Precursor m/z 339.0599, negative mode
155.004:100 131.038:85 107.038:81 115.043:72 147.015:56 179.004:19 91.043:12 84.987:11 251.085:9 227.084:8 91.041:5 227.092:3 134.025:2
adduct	[M-H]-
formula	C13H16N4O3S2
smiles	CCN(CC)S(=O)(=O)c1ccc(NC(=O)c2cnns2)cc1
instrument	Bruker timsTOF Pro 2
collision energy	40 eV
ccs	178.5
